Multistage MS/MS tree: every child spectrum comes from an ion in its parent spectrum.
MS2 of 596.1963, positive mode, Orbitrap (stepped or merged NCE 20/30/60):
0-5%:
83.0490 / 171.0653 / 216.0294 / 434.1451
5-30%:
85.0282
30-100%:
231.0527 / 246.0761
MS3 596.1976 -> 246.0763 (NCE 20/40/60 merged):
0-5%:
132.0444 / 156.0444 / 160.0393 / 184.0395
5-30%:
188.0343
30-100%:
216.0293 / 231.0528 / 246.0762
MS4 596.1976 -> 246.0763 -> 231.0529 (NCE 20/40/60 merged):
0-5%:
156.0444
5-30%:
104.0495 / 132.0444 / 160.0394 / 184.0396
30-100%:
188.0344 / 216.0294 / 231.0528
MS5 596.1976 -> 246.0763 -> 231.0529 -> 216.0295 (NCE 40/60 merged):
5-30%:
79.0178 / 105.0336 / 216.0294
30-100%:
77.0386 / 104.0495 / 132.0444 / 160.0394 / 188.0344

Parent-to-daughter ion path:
C27H34NO14+ -(C14H22O10)-> C13H12NO4+ -(CH3)-> C12H9NO4+ -(CH3)-> C11H6NO4+
- Precursor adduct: [M+H]+
- What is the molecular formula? C27H33NO14
- Compound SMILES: COc1c2ccoc2nc2c(OC)c(OC3OC(C)C(O)C(OC4OC(CO)C(O)C(O)C4O)C3OC(C)=O)ccc12
- Best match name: Haplosidine
